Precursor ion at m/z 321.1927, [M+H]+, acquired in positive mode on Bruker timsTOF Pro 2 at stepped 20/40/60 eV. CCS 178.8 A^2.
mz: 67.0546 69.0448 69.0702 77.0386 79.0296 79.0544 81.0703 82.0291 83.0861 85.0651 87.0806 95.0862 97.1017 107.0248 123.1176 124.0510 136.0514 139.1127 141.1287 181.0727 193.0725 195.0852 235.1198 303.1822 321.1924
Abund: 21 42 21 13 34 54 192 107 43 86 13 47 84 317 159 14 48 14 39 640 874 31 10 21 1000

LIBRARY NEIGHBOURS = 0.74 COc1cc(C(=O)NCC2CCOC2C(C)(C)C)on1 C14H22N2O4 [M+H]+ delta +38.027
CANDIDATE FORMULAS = C16H24N4O3 (+1.8 ppm), C16H32O2S2 (+3.3 ppm), C11H25ClN8O (+4.5 ppm); 18 CHNOPSFCl formulas within 10 ppm
FORMULA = C16H24N4O3
GROUPS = nitrile, pyrimidine
SMILES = Cn1c(NCC2CCOC2C(C)(C)C)c(C#N)c(=O)n(C)c1=O
